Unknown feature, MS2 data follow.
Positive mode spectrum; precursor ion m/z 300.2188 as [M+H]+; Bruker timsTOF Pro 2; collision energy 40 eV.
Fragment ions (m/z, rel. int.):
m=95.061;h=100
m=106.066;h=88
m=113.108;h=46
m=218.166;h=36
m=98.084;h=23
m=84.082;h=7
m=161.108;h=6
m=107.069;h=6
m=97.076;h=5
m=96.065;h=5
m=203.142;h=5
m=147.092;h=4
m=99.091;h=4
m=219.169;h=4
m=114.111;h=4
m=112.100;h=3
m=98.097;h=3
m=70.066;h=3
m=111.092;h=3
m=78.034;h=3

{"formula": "C17H25N5", "smiles": "CC1CN(C(C)c2cccnc2)CCN1Cc1nccn1C"}
